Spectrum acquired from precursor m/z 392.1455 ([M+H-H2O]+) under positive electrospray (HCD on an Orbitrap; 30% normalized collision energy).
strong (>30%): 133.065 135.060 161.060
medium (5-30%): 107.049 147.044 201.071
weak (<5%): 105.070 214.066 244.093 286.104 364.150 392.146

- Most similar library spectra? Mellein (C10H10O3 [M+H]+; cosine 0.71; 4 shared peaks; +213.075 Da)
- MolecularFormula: C24H21F2NO3
- Output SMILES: O=C1C(CCC(O)c2ccc(F)cc2)C(c2ccc(O)cc2)N1c1ccc(F)cc1
- What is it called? Ezetimibe
